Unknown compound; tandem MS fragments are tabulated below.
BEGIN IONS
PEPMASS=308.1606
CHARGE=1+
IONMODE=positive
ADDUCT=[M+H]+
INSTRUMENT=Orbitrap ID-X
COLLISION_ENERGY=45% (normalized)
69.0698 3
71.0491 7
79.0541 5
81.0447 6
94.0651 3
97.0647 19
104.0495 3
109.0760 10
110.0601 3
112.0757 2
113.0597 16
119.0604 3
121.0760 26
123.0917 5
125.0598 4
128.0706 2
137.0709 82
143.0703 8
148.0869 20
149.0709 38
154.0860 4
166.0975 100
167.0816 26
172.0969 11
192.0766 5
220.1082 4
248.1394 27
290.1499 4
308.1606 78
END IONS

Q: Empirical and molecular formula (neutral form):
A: C15H21N3O4
Q: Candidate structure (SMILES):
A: n1cc2n(c1)CC(C(=O)NC1(CC(=O)O)CCCOC1)CC2
